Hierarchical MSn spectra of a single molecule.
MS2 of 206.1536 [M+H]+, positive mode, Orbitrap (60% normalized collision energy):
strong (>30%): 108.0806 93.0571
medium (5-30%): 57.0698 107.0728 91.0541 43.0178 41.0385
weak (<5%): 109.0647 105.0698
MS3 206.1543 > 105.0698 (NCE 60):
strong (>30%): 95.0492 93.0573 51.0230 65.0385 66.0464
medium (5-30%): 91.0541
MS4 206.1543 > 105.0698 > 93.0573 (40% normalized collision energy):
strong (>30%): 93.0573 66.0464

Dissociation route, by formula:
C13H20NO+ -(C5H11NO)-> C8H9+
So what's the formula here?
C13H19NO
Please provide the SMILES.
C(CC)Cc1ccc(NC(C)=O)c(C)c1
